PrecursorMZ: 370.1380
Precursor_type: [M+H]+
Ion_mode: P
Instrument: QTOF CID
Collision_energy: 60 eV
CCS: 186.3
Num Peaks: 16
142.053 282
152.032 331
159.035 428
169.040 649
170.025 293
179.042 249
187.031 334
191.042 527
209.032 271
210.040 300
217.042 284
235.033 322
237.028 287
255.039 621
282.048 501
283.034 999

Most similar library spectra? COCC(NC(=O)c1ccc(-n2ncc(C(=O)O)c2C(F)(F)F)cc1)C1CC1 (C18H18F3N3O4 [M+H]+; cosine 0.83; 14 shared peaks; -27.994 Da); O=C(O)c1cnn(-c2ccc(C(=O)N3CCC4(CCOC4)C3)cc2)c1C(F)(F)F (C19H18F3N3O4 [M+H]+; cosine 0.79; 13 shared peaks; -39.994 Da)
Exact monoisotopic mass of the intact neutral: 369.1300
What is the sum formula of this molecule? C17H18F3N3O3
What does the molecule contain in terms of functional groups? carboxylic acid, amide, benzene ring, pyrazole, trifluoromethyl
Structure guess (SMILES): CCN(C(=O)c1ccc(-n2ncc(C(=O)O)c2C(F)(F)F)cc1)C(C)C
